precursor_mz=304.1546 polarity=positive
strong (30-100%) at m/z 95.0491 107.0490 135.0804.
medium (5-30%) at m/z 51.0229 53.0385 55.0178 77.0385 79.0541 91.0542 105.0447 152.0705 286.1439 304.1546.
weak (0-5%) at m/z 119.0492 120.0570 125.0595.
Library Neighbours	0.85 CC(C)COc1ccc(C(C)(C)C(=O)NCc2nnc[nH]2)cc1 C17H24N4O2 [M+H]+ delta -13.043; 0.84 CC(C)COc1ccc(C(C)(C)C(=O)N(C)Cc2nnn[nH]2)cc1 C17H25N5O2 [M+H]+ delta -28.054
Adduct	[M+H]+
Formula	C17H21NO4
Precursor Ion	C17H22NO4+
Fragments	286.1439 C17H20NO3+; 152.0705 C8H10NO2+; 135.0804 C9H11O+; 107.0490 C7H7O+; 95.0491 C6H7O+; 79.0541 C6H7+; 77.0385 C6H5+; 51.0229 C4H3+
Diagnostic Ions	107.0490 = hydroxybenzyl; 91.0542 = benzyl/tropylium; 77.0385 = phenyl
Rdbe	8
Class	Benzenoids > Benzene and substituted derivatives > Phenethylamines
Name	fenoterol
Smiles	CC(Cc1ccc(O)cc1)NCC(O)c1cc(O)cc(O)c1
Instrument	Orbitrap ID-X, MSn scans merged into one pseudo-MS2
Collision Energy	merged NCE 20/30/40/60
